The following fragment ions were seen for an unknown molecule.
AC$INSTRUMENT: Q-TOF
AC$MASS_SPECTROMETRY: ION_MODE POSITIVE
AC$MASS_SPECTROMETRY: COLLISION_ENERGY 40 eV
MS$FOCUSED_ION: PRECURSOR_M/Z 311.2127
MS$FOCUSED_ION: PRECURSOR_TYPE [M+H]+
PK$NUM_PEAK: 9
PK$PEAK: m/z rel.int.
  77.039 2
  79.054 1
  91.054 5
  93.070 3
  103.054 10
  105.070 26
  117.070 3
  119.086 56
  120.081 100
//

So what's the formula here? C20H26N2O. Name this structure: N-[2-(dimethylamino)-2-phenylethyl]-3-(3-methylphenyl)propanamide. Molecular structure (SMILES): Cc1cccc(CCC(=O)NCC(c2ccccc2)N(C)C)c1.
